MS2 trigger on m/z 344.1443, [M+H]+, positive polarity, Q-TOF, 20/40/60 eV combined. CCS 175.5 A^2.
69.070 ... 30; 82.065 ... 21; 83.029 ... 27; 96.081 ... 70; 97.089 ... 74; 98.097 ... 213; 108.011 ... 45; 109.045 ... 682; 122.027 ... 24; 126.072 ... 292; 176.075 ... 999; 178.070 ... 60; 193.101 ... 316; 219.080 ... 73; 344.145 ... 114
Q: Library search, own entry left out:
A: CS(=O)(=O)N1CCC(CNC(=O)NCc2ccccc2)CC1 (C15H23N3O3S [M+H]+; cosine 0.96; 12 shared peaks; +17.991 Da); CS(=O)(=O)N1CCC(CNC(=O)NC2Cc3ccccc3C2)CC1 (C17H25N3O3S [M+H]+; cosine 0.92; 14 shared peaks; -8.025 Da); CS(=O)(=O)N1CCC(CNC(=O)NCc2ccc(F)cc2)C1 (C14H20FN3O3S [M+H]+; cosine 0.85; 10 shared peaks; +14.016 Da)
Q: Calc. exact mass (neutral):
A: 343.1366
Q: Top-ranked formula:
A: C15H22FN3O3S
Q: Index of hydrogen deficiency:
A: 6
Q: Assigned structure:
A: CS(=O)(=O)N1CCC(CNC(=O)NCc2ccccc2F)CC1
